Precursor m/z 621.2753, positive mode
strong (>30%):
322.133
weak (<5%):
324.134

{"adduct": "[2M+Na]+", "neutral_mass": "299.1434", "formula": "C17H18FN3O", "fragments": "322.133 C17H18FN3NaO+", "instrument": "Bruker timsTOF Pro 2", "collision_energy": "20 eV", "ccs": "239.3"}
